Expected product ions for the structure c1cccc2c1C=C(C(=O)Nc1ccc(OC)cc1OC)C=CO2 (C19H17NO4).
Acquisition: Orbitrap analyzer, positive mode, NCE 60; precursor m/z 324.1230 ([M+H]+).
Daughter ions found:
strong (>30%): 115.0540 [C9H7+] 143.0490 [C10H7O+] 171.0440 [C11H7O2+]
